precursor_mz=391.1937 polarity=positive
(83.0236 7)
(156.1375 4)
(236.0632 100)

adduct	[M+H]+
formula	C20H24F2N4O2
fragments	236.0632 C11H8F2N3O+; 156.1375 C9H18NO+; 83.0236 C3H3N2O+
groups	urea; benzene ring; piperidine; pyrazole; aryl fluoride
smiles	Cn1nc(-c2ccc(F)cc2F)cc1NC(=O)N1CCCC2(CCOCC2)C1
instrument	Orbitrap ID-X
collision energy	NCE 60
